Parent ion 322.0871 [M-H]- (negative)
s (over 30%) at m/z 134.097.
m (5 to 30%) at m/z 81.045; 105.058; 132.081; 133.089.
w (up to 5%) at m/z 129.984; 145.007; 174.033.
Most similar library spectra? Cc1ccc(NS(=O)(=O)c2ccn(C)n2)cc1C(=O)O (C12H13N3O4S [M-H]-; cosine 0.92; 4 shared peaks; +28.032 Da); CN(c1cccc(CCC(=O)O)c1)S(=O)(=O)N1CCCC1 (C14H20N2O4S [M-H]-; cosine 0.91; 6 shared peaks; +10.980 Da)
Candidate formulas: C14H17N3O4S (+1.2 ppm), C15H13N7S (-2.9 ppm), C13H20F2NO2PS (+7.2 ppm); 63 CHNOPSFCl formulas within 10 ppm
Predicted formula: C14H17N3O4S
Major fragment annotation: 134.097 C9H12N-; 132.081 C9H10N-; 81.045 C4H5N2-
Connectivity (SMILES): CN(c1cccc(CCC(=O)O)c1)S(=O)(=O)c1ccn(C)n1
Name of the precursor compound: 3-[3-(N-methyl-1-methyl-1H-pyrazole-3-sulfonamido)phenyl]propanoic acid
Instrument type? Bruker timsTOF Pro 2
Energy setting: 40 eV
CCS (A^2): 176.9
